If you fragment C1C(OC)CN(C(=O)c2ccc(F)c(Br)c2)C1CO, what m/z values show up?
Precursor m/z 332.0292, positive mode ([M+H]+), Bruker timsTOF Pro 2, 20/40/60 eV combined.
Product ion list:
masses = [200.9367, 172.9405, 314.0187, 332.0294, 114.0923, 94.0222, 82.0663];
heights = [100, 45, 30, 29, 10, 8, 3];
